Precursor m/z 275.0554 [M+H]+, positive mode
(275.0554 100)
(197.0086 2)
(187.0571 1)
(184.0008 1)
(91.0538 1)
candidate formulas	C7H16ClN2O5P (-1.5 ppm), C15H14OS2 (-1.8 ppm), C11H11FO7 (-2.8 ppm), C7H7F5N4O2 (-2.9 ppm), C7H8ClFN8O (-4.5 ppm); 21 CHNOPSFCl formulas within 5 ppm
formula	C15H14OS2
groups	ketone, thioether, benzene ring
smiles	O=C1C(=Cc2ccccc2)CCC1=C1SCCS1
instrument	Orbitrap ID-X
collision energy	20% (normalized)
